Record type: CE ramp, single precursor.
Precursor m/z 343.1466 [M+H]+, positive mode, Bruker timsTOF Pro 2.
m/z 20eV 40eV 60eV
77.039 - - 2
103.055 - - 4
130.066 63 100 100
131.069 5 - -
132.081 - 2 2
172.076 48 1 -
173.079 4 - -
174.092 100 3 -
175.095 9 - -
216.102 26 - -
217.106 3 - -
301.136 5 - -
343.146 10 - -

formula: C19H19FN2O3
smiles: CC(=O)N1CC(CCC(=O)Nc2cccc(O)c2F)c2ccccc21
